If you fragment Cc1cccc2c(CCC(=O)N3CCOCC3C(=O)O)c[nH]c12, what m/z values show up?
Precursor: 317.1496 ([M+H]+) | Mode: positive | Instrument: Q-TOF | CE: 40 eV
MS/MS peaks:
144.081 999; 86.060 116; 132.066 47; 186.092 28
Ion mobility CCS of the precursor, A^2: 169.0
